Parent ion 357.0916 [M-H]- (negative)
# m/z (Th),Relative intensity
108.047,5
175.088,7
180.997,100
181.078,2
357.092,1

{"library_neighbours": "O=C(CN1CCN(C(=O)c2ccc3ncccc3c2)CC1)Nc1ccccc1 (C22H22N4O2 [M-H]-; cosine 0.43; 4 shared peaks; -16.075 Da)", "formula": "C18H18N2O4S", "precursor_ion": "C18H17N2O4S-", "fragments": "180.997 C8H5O3S-, 175.088 C10H11N2O-, 108.047 C6H6NO-", "rdbe": "11", "smiles": "CS(=O)(=O)c1ccccc1C(=O)Nc1cccc(OCCCC#N)c1", "instrument": "Bruker timsTOF Pro 2", "collision_energy": "20 eV", "ccs": "186.5"}
